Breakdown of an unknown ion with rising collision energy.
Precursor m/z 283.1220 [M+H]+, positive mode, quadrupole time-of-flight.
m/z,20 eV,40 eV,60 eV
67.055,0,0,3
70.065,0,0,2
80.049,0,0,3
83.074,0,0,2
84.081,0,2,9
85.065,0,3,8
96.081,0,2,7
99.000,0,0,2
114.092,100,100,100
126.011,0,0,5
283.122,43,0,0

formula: C14H19ClN2O2
smiles: C1CC(CO)N(CCC(=O)Nc2ccccc2Cl)C1
